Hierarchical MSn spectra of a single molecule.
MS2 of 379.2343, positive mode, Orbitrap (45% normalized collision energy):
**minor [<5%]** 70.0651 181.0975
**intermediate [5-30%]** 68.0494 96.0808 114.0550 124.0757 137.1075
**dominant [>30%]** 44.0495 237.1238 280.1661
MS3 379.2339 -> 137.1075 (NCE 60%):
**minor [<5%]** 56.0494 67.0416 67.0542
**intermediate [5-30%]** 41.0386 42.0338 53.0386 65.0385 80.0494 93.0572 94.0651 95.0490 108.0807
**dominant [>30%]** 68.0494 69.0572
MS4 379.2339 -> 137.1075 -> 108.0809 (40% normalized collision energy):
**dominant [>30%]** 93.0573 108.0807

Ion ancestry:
C19H31N4O4+ -(C11H18N2O4)-> C8H13N2+ -(CH3N)-> C7H10N+
Adduct: [M+H]+
Formula: C19H30N4O4
Smiles: C(=O)(CC)N1CC2OC(=O)N(C3CCN(CC(=O)N(C)C4CC4)CC3)C2C1
